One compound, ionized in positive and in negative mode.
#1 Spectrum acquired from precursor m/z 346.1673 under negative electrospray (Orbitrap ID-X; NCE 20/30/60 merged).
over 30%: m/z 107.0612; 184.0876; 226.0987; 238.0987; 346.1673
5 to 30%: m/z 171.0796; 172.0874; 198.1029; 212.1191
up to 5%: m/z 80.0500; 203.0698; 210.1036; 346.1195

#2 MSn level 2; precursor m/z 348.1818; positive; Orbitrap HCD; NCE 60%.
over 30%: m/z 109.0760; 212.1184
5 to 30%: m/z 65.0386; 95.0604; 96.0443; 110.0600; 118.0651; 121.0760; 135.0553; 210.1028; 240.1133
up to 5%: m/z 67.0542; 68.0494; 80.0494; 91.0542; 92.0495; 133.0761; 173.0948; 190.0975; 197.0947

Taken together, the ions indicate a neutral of 347.1746 from 346.1673 as [M-H]-, 347.1745 from 348.1818 as [M+H]+.
Q: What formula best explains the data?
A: C20H21N5O
Q: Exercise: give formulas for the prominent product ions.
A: from the [M+H]+ precursor, 240.1133 C14H14N3O+; 212.1184 C13H14N3+; 121.0760 C7H9N2+; 109.0760 C6H9N2+; 95.0604 C5H7N2+
Q: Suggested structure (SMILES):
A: c1ccc(-c2nnc3n2CC(C(=O)Nc2cc(C)ccn2)CC3)cc1C
